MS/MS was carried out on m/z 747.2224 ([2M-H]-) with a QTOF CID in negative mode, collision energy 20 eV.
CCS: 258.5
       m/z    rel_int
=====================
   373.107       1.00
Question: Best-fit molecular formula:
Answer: C18H19ClN4O3
